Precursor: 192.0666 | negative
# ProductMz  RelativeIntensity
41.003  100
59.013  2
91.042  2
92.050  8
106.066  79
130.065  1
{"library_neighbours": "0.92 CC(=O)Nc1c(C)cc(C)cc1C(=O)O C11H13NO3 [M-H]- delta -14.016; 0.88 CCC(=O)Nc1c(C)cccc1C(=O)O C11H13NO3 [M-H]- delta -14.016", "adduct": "[M-H]-", "formula": "C10H11NO3", "precursor_ion": "C10H10NO3-", "fragments": "106.066 C7H8N-, 92.050 C6H6N-, 41.003 C2HO-", "groups": "carboxylic acid, amide, benzene ring", "smiles": "CC(=O)N(C)c1ccccc1C(=O)O", "instrument": "Orbitrap ID-X", "collision_energy": "NCE 60%"}
